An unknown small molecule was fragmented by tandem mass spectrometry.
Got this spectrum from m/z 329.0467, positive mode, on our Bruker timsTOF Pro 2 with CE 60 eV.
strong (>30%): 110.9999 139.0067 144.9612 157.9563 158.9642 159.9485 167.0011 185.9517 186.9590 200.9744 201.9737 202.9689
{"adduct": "[M+H]+", "formula": "C14H14Cl2N2O3", "groups": "methoxy; benzene ring; aryl chloride", "smiles": "c1c(-c2nnc(C3CCCOC3)o2)cc(Cl)c(OC)c1Cl"}
